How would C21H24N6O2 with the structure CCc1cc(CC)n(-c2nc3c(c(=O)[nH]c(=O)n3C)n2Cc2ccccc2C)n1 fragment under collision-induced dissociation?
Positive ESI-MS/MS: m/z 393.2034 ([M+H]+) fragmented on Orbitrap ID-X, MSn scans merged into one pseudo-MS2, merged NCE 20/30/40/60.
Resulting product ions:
51.0229 25
53.0385 4
65.0385 3
77.0385 28
79.0541 21
95.0490 18
103.0541 11
105.0696 100
393.2044 2
